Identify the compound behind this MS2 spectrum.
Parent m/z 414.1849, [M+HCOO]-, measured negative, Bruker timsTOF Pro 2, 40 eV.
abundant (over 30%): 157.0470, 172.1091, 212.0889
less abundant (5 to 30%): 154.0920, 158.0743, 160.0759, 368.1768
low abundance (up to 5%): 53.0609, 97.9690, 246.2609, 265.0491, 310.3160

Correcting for [M+HCOO]-, the parent compound comes out at 414.1849 - 44.9982 = 369.1867 Da.
49 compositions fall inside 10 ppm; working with C18H25F2N3O3 (+0.8 ppm; RDBE 7).
Product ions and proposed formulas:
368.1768 C18H24F2N3O3-, loss of formic acid from the adduct (CH2O2)
212.0889 C11H12F2NO-, loss of C8H14N2O4
172.1091 C7H14N3O2-, loss of C12H12F2O3
160.0759 C10H10NO-, loss of C9H16F2N2O4
157.0470 C8H7F2O-, loss of C11H19N3O4
Here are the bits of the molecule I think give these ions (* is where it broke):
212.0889 *NC1CCCc2cc(OC(F)F)ccc21
172.1091 *NC(=O)NCCN1CCOCC1
160.0759 *NC1CCCc2cc(O*)ccc21
157.0470 *Cc1cc(OC(F)F)ccc1*
Everything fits 3-[6-(difluoromethoxy)-1,2,3,4-tetrahydronaphthalen-1-yl]-1-[2-(morpholin-4-yl)ethyl]urea, C18H25F2N3O3, SMILES O=C(NCCN1CCOCC1)NC1CCCc2cc(OC(F)F)ccc21.
